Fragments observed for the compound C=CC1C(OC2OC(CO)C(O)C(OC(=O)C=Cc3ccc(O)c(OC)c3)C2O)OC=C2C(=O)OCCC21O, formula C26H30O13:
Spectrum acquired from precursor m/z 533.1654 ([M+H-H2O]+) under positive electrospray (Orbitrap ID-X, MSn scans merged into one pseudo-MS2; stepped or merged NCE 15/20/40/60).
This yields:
intense (over 30%): 177.0548,145.0284,117.0335,89.0385
moderate (5 to 30%): 339.1076,195.0654,149.0597,134.0362,78.0463,63.0229
faint (up to 5%): 106.0413,91.0541
